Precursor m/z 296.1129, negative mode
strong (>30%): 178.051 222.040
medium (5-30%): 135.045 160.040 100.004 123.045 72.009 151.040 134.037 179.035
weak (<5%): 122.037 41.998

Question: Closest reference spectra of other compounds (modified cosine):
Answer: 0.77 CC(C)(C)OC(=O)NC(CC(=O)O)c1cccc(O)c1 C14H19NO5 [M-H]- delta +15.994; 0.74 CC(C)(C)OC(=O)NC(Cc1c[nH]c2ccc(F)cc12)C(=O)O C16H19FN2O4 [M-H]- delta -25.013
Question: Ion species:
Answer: [M-H]-
Question: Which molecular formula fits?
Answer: C14H19NO6
Question: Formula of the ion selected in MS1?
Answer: C14H18NO6-
Question: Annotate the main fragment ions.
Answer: 222.040 C10H8NO5-, 178.051 C9H8NO3-, 135.045 C8H7O2-
Question: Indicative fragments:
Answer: 41.998 = cyanate
Question: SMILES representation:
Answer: CC(C)(C)OC(=O)NC(Cc1ccc(O)c(O)c1)C(=O)O
Question: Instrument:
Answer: Orbitrap ID-X, MSn scans merged into one pseudo-MS2
Question: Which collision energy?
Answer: merged NCE 15/20/40/60
